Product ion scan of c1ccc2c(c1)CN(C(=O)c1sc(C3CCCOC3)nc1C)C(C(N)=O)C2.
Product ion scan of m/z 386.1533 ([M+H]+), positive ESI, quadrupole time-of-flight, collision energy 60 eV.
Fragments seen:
m/z          Height       ion
--------------------------------------
126.001      39           C5H4NOS+
130.066      39           C9H8N+
132.081      40           C9H10N+
138.038      42           C7H8NS+
152.017      86           C7H6NOS+
152.054      100          C8H10NS+
182.064      84           C9H12NOS+
210.059      54           C10H12NO2S+
CCS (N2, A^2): 193.0
